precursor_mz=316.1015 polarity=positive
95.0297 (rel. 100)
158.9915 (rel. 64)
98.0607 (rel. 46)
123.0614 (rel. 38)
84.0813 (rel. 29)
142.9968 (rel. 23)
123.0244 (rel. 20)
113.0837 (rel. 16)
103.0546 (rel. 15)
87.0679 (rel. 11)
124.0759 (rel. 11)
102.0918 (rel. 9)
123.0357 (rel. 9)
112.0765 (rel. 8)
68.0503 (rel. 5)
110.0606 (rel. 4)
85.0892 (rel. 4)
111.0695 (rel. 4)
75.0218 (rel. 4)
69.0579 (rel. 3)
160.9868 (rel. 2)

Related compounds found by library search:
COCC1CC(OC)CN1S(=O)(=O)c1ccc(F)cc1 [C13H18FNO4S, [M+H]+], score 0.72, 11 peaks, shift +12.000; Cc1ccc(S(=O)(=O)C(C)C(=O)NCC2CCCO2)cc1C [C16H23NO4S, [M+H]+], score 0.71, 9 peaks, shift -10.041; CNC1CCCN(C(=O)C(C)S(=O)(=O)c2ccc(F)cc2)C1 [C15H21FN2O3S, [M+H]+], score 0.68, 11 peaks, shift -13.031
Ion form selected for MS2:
[M+H]+
Elemental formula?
C14H18FNO4S
Elemental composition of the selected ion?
C14H19FNO4S+
Which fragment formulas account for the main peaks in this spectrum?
158.9915 C6H4FO2S+, 98.0607 C5H8NO+, 95.0297 C6H4F+
Annotated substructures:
amide; sulfone; alcohol; benzene ring; aryl fluoride
Suggested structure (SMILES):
CC(C(=O)N(C)C1CC(O)C1)S(=O)(=O)c1ccc(F)cc1
Which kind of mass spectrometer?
Bruker timsTOF Pro 2
Which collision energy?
40 eV
CCS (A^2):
167.0
